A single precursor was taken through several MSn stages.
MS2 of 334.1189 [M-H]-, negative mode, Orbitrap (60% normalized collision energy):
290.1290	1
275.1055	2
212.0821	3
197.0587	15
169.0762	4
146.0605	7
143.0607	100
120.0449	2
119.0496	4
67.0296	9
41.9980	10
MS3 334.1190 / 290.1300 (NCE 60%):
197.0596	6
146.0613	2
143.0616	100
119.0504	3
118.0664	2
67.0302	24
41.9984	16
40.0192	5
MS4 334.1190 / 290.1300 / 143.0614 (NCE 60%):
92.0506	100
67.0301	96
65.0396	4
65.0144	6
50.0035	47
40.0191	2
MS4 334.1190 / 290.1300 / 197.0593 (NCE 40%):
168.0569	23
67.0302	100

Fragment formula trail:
C19H16N3O3-, minus CO2 gives C18H16N3O-, minus C9H9NO gives C9H7N2-
C19H16N3O3-, minus CO2 gives C18H16N3O-, minus C7H9 gives C11H7N3O-
FORMULA	C19H17N3O3
SMILES	CC(NC(=O)c1ccccc1C(=O)O)c1ccc(-n2ccnc2)cc1
NAME	N-[1-(4-Imidazol-1-yl-phenyl)-ethyl]-phthalamic acid
